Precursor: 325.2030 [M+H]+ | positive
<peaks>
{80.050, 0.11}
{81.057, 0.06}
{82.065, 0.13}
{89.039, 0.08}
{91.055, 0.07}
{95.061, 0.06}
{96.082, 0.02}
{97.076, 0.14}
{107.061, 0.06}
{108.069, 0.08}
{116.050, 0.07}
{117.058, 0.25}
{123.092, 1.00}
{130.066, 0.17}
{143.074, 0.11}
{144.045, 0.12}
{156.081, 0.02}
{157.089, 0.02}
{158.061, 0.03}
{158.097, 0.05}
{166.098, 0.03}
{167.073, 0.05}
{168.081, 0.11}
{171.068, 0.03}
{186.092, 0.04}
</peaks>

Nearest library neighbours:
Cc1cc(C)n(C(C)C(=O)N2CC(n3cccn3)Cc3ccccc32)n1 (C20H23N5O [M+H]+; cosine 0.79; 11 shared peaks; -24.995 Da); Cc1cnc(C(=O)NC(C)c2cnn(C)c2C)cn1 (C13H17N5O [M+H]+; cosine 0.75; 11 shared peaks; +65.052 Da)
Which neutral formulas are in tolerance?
C19H24N4O (+2.2 ppm), C9H22F2N10O (+3.4 ppm), C14H30FN2O3P (-6.4 ppm), C15H30ClFN2O2 (-7.0 ppm), C16H28N4OS (-8.2 ppm); 24 CHNOPSFCl formulas within 10 ppm
Which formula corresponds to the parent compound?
C19H24N4O
Best-matching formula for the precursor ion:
C19H25N4O+
Interpreted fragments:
168.081 C12H10N+, 144.045 C9H6NO+, 143.074 C10H9N+, 130.066 C9H8N+, 123.092 C7H11N2+, 117.058 C8H7N+, 97.076 C5H9N2+, 80.050 C5H6N+
Does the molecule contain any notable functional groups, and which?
amide, benzene ring, indole, pyrazole
Connectivity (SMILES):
CCCn1c(C(=O)NC(C)c2cn(C)nc2C)cc2ccccc21
Which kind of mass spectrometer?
Bruker timsTOF Pro 2
CE:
60 eV
CCS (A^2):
189.0
